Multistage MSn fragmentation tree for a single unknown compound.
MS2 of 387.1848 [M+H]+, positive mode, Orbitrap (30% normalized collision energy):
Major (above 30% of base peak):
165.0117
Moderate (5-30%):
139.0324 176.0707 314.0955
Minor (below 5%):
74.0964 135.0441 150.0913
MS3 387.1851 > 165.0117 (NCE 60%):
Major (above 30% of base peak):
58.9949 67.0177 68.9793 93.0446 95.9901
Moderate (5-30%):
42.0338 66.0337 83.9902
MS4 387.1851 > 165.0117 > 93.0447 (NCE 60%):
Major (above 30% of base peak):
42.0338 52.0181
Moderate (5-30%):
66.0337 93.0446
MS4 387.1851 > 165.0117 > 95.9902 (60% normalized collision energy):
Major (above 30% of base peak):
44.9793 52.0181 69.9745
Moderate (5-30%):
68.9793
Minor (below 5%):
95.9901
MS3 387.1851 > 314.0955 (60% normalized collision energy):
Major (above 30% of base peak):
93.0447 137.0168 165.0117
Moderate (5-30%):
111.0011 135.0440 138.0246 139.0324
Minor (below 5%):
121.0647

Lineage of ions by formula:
C20H27N4O2S+ -(C13H22N2O)-> C7H5N2OS+
C20H27N4O2S+ -(C4H11N)-> C16H16N3O2S+
Question: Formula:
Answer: C20H26N4O2S
Question: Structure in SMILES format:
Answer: CCN(CC)C(CNC(=O)c1sc2nccn2c1C)c1cccc(OC)c1
Question: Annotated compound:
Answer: N-[2-(diethylamino)-2-(3-methoxyphenyl)ethyl]-3-methylimidazo[2,1-b][1,3]thiazole-2-carboxamide
